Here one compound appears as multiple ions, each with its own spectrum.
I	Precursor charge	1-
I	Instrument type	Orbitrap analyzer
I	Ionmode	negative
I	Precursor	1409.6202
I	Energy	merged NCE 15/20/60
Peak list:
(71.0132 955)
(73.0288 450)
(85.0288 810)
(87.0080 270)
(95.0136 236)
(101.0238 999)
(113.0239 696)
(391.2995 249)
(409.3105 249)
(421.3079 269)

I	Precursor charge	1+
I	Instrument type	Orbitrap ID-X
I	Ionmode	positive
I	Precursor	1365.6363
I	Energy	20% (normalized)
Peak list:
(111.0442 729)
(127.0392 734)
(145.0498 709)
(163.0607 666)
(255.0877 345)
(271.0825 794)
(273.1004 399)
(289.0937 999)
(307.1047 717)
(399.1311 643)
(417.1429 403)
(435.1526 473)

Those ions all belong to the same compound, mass 1364.6220 from 1409.6202 as [M+HCOO]-; 1364.6290 from 1365.6363 as [M+H]+.
Candidate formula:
C64H100O31
Main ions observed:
from the [M+HCOO]- precursor, 113.0239 C5H5O3-; 101.0238 C4H5O3-; 85.0288 C4H5O2-; 73.0288 C3H5O2-; 71.0132 C3H3O2-
Is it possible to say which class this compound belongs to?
Lipids and lipid-like molecules > Prenol lipids
What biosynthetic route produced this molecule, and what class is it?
Terpenoids; Triterpenoids
Can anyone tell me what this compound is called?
Tubeimoside III
Assigned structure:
C1CC23C(=O)OC4OCC(O)C(O)C4OC4OC(C)C(OC(=O)CC(C)(O)CC(=O)OCC5OC(OC6C(OC(CO)C(O)C6O)OC6C(O)CC7(C)C(CCC8(C)C7CC=C(C2CC1(C)C)C8(C)CC3O)C6(C)CO)C(O)C(O)C5O)C(OC1OCC(O)C(O)C1O)C4O
